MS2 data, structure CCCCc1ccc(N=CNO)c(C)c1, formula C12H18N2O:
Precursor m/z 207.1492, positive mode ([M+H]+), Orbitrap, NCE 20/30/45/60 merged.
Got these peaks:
# m/z	int %
118.0651	7
119.0604	3
120.0807	21
130.0651	100
132.0682	7
147.0918	29
173.1203	17
174.1281	6
175.1234	29
189.1390	7
190.1467	54
207.1496	86
